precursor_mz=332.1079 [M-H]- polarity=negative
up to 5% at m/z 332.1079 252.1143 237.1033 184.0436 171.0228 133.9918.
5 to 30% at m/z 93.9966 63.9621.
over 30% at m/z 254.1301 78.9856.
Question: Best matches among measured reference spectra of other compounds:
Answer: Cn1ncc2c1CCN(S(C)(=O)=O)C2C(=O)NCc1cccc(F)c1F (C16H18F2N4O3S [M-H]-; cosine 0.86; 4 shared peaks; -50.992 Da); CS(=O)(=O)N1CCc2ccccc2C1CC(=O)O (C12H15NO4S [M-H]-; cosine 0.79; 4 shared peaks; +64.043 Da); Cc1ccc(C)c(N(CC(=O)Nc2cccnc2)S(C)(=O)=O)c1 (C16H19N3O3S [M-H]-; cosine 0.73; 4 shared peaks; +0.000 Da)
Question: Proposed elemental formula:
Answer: C16H19N3O3S
Question: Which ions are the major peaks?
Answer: 254.1301 C15H16N3O-, 252.1143 C15H14N3O-, 93.9966 CH4NO2S-, 78.9856 CH3O2S-, 63.9621 O2S-
Question: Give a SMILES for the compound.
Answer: c1cc(C)ccc1N(CC(=O)NCc1ccncc1)S(C)(=O)=O
Question: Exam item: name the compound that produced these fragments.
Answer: 2-[4-methyl(methylsulfonyl)anilino]-N-(4-pyridinylmethyl)acetamide
Question: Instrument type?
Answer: Orbitrap ID-X
Question: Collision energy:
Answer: NCE 20%
